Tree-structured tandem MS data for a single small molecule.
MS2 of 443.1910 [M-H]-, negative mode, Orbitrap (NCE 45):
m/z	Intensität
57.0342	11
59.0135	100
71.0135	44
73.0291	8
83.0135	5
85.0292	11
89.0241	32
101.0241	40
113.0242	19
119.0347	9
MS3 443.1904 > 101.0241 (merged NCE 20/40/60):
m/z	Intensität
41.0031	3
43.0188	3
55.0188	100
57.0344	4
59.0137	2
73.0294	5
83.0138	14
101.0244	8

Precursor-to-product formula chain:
C21H31O10- -(C17H26O7)-> C4H5O3-
{"formula": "C21H32O10", "class": "Prenol lipids / Sesquiterpenoids", "np_class": "Terpenoids > Apocarotenoids > Apocarotenoids(ε-)", "smiles": "CC(C=CC1(O)C2(C)COC1(C)CC(OC1OC(CO)C(O)C(O)C1O)C2)=CC(=O)O", "reported_from": "Juniperus phoenicea"}
